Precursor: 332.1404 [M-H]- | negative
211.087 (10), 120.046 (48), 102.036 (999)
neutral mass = 333.1477
formula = C20H19N3O2
fragments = 120.046 C7H6NO-, 102.036 C7H4N-
groups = amide; nitrile; benzene ring; piperidine
smiles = O=C(NC1CCCN(C(=O)c2ccccc2)C1)c1cccc(C#N)c1
instrument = Bruker timsTOF Pro 2
collision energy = 40 eV
ccs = 183.9
